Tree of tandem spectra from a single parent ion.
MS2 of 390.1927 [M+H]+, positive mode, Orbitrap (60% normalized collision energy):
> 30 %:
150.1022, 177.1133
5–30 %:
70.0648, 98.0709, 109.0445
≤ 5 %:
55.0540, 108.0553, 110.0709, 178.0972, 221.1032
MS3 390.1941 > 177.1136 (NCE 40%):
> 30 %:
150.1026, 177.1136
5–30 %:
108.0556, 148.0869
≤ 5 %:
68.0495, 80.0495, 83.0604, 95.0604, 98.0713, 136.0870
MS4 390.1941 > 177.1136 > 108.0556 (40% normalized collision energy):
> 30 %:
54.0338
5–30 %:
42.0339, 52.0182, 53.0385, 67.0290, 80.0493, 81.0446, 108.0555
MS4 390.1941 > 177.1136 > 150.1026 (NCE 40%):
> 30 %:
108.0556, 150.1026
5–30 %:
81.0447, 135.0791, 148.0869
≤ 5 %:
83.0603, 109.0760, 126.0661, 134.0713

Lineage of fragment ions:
C19H25FN5O3+ -(C10H12FNO3)-> C9H13N4+ -(C4H7N)-> C5H6N3+
C19H25FN5O3+ -(C10H12FNO3)-> C9H13N4+ -(CHN)-> C8H12N3+
Q: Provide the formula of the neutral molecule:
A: C19H24FN5O3
Q: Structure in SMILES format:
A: Cn1ccc(N2CCCC(NC(=O)NC(CO)Cc3ccc(F)cc3)C2=O)n1
